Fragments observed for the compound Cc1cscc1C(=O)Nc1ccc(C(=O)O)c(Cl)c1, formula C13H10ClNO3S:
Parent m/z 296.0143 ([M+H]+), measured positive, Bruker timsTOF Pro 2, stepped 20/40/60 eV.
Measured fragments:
strong (>30%): 125.0062 [C6H5OS+]
medium (5-30%): 97.0109 [C5H5S+] 99.0265 [C5H7S+] 197.9957 [C8H5ClNO3+] 296.0144 [C13H11ClNO3S+]
weak (<5%): 98.9999 142.0064 [C6H5ClNO+]
CCS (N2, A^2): 167.8
